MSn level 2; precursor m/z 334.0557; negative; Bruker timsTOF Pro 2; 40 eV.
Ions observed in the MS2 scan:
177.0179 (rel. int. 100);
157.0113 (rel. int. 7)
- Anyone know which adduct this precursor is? [M-H]-
- Formulas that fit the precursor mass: C16H14FNO4S (+0.7 ppm), C10H16F3NO6S (-6.2 ppm), C8H19ClFN5O2S2 (-6.9 ppm); 84 CHNOPSFCl formulas within 10 ppm
- Best-fit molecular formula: C16H14FNO4S
- Which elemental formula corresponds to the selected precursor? C16H13FNO4S-
- Any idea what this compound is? 4-[5-(2-fluorophenyl)thiophene-2-carbonyl]morpholine-3-carboxylic acid
- Any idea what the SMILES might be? O=C(O)C1COCCN1C(=O)c1ccc(-c2ccccc2F)s1
